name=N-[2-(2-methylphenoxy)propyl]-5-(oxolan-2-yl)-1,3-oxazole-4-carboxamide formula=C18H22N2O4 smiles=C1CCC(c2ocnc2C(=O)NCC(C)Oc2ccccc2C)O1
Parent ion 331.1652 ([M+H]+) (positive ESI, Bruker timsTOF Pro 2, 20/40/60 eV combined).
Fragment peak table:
[331.166 426] C18H23N2O4+,[223.109 1000] C11H15N2O3+,[205.098 26] C11H13N2O2+,[166.051 422] C8H8NO3+,[148.040 137] C8H6NO2+,[138.056 120] C7H8NO2+,[136.040 27] C7H6NO2+,[120.045 211] C7H6NO+,[110.060 43] C6H8NO+,[96.009 123] C4H2NO2+,[93.034 86] C6H5O+,[92.050 47] C6H6N+,[82.065 36] C5H8N+,[80.050 21] C5H6N+
CCS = 177.1
